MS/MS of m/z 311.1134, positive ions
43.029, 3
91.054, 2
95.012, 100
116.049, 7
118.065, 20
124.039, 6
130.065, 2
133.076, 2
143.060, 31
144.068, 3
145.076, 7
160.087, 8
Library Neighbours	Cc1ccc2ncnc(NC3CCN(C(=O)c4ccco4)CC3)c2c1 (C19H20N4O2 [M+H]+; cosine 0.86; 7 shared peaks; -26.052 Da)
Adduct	[M+H]+
Neutral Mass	310.1066
Formula	C16H14N4O3
Fragments	160.087 C9H10N3+; 145.076 C9H9N2+; 144.068 C9H8N2+; 143.060 C9H7N2+; 124.039 C6H6NO2+; 118.065 C8H8N+; 116.049 C8H6N+; 95.012 C5H3O2+
Diagnostic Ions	130.065 = indolylmethyl (quinolinium)
Rdbe	12
Smiles	O=C(CNC(=O)c1ccco1)NN=Cc1c[nH]c2ccccc12
Instrument	Orbitrap ID-X
Collision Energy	60% (normalized)
